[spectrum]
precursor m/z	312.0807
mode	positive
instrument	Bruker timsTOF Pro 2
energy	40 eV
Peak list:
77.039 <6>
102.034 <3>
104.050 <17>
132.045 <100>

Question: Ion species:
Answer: [M+H]+
Question: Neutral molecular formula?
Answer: C16H13N3O2S
Question: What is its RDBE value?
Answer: 12
Question: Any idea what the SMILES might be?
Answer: Cc1sc2ncn(Cc3nc4ccccc4o3)c(=O)c2c1C
